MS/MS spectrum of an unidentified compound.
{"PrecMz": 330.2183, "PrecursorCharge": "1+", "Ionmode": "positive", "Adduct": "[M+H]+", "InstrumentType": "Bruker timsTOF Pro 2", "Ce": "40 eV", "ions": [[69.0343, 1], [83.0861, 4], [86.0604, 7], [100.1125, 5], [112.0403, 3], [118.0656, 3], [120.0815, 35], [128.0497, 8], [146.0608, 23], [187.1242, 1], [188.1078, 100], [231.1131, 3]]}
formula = C19H27N3O2
smiles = O=C(NCCCC(=O)N1CCc2ccccc21)NC1CCCCC1
name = 1-cyclohexyl-3-[4-(2,3-dihydro-1H-indol-1-yl)-4-oxobutyl]urea
